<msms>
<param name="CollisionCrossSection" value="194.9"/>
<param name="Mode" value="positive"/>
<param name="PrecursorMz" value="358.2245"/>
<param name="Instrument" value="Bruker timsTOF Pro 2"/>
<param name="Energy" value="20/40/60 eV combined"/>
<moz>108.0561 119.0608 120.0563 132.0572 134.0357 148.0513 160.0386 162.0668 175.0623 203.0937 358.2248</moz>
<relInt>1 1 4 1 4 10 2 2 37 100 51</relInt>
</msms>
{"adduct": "[M+H]+", "neutral_mass": "357.2165", "formula": "C19H27N5O2", "rdbe": "9", "smiles": "CCOC1CC2(CCN(C(=O)c3cn(CC)nc3-c3cnn(C)c3)C2)C1", "name": "4-{2-ethoxy-6-azaspiro[3.4]octane-6-carbonyl}-1-ethyl-1'-methyl-1H,1'H-3,4'-bipyrazole"}
